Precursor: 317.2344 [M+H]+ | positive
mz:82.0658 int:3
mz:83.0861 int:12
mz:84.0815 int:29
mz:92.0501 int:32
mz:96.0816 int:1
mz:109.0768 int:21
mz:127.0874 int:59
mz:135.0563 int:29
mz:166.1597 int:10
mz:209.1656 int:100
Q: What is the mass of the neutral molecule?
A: 316.2263
Q: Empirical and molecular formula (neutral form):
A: C18H28N4O
Q: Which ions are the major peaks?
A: 209.1656 C12H21N2O+; 166.1597 C11H20N+; 135.0563 C7H7N2O+; 127.0874 C6H11N2O+; 109.0768 C6H9N2+; 92.0501 C6H6N+; 84.0815 C5H10N+; 83.0861 C6H11+
Q: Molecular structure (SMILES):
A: O=C(NCc1ccccn1)NC1CCN(C2CCCCC2)CC1
Q: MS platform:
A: Bruker timsTOF Pro 2
Q: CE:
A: 40 eV
Q: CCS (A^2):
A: 179.9
